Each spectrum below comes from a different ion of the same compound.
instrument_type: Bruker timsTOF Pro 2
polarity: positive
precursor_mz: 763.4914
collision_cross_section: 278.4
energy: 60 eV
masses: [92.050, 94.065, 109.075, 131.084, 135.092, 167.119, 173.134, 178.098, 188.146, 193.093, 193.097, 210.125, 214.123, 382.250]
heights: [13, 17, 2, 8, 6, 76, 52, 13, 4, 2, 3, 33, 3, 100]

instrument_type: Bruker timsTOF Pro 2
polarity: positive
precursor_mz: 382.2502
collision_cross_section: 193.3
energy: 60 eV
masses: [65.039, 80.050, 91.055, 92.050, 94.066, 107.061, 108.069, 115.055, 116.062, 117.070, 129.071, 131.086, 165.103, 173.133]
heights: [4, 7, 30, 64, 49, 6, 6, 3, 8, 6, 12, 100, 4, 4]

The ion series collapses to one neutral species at 381.2421 from 763.4914 as [2M+H]+, 381.2429 from 382.2502 as [M+H]+.
Formula	C23H31N3O2
Fragments	from the [2M+H]+ precursor, 382.250 C23H32N3O2+, 210.125 C10H16N3O2+, 173.134 C13H17+, 167.119 C9H15N2O+, 94.065 C6H8N+
Smiles	COCCN(Cc1cccnc1)C(=O)NC1CCCc2ccc(C(C)C)cc21
